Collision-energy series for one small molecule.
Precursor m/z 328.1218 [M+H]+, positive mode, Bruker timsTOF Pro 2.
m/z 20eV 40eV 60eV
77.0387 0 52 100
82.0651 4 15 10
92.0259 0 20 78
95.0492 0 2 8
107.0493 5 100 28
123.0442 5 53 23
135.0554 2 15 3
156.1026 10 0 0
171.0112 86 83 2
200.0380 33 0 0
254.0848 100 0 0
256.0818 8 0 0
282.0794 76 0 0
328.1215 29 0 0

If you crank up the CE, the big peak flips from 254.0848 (C12H16NO3S+) to 77.0387 (C6H5+).
FRAGMENTS: 282.0794 C13H16NO4S+; 254.0848 C12H16NO3S+; 200.0380 C8H10NO3S+; 171.0112 C7H7O3S+; 123.0442 C7H7O2+; 107.0493 C7H7O+; 92.0259 C6H4O+; 82.0651 C5H8N+
FORMULA: C15H21NO5S
SMILES: CCOC(=O)C1CCN(S(=O)(=O)c2ccc(OC)cc2)CC1
